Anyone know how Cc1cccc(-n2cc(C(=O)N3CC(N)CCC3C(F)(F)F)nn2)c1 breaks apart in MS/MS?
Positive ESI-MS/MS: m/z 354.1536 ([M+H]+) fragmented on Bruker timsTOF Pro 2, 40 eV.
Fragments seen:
STRONG (over 30%): 130.0654; 152.0685 [C6H9F3N+]; 158.0605
MEDIUM (5 to 30%): 103.0537; 105.0512 [C5H7F2+]; 118.0653; 120.0808; 124.0374 [C4H5F3N+]; 132.0642; 132.0806; 147.0918; 160.0759; 175.0866
WEAK (up to 5%): 85.0449; 98.0210 [C2H3F3N+]; 117.0572
CCS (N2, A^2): 184.8
